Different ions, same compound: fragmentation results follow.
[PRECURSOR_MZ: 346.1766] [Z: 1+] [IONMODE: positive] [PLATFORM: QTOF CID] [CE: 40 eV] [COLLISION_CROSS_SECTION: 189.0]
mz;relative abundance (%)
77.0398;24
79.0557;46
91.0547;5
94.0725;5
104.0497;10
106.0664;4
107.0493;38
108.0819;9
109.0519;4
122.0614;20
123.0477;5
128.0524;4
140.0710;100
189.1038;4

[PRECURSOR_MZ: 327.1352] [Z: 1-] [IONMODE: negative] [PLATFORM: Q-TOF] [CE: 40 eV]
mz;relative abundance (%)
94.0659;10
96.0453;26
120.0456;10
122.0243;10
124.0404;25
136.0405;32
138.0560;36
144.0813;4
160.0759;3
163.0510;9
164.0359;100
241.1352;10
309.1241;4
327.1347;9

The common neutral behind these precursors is 328.1428 from 346.1766 as [M+NH4]+; 328.1425 from 327.1352 as [M-H]-.
1. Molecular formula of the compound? C18H20N2O4
2. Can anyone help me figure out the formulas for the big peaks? from the [M+NH4]+ precursor, 140.0710 C7H10NO2+; 122.0614 C7H8NO+; 107.0493 C7H7O+; 79.0557 C6H7+; 77.0398 C6H5+
3. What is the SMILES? Cc1cc(O)cc(=O)n1CC(=O)NC1c2ccccc2CCC1O
